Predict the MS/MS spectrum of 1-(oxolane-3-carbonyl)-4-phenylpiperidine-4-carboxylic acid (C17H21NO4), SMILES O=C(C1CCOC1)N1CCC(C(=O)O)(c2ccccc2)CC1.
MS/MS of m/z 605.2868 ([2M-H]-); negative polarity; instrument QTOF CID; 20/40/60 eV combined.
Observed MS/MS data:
strong (>30%): 258.150 [C16H20NO2-] 302.140 [C17H20NO4-]
medium (5-30%): 98.060 [C5H8NO-] 256.131 128.072 [C6H10NO2-]
Ion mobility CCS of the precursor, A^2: 263.8
